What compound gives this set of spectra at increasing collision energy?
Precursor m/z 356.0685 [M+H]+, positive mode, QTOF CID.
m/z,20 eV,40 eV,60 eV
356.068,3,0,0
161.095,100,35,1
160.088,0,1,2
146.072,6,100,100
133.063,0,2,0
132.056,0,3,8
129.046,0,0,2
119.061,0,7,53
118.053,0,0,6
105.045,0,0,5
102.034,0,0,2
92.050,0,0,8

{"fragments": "146.072 C8H8N3+, 119.061 C7H7N2+", "formula": "C15H12F3N3O2S", "smiles": "CCNc1ccc(C#N)cc1NS(=O)(=O)c1ccc(F)c(F)c1F", "name": "N-[5-cyano-2-(ethylamino)phenyl]-2,3,4-trifluorobenzene-1-sulfonamide"}
